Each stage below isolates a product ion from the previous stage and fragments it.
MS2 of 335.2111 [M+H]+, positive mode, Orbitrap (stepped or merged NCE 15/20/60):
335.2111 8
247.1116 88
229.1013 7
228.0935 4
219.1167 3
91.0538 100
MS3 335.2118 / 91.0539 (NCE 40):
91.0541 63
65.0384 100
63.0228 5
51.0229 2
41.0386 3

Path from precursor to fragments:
C22H27N2O+, minus C15H20N2O gives C7H7+
1. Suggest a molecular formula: C22H26N2O
2. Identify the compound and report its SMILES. CN(C)CCNCc1c(OCc2ccccc2)ccc2ccccc12
3. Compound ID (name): N-{[2-(benzyloxy)-1-naphthyl]methyl}-N-[2-(dimethylamino)ethyl]amine
